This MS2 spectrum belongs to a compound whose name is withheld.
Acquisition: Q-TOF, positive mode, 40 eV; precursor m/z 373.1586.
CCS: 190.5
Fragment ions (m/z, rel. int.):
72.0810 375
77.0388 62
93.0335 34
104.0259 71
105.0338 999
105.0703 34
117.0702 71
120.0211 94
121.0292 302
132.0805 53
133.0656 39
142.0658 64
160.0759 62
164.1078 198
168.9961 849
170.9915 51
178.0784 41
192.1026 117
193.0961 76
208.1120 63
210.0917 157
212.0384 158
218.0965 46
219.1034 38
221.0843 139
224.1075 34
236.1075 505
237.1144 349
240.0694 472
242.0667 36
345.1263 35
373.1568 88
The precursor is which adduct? [M+H]+
Monoisotopic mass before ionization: 372.1508
Parent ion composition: C20H25N2O3S+
Base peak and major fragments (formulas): 240.0694 C11H14NO3S+; 237.1144 C16H15NO+; 236.1075 C16H14NO+; 212.0384 C9H10NO3S+; 210.0917 C14H12NO+; 168.9961 C7H5O3S+; 105.0338 C7H5O+; 72.0810 C4H10N+
What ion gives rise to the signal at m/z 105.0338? C7H5O+
Which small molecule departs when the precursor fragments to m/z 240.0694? C9H11N
What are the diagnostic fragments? 105.0338 = benzoyl
Chemical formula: C20H24N2O3S
double_bond_equivalents: 10
Please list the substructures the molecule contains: amide, sulfonamide, benzene ring
2D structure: C1CN(C(=O)c2cccc(S(=O)(=O)N(CC)CC)c2)Cc2ccccc21
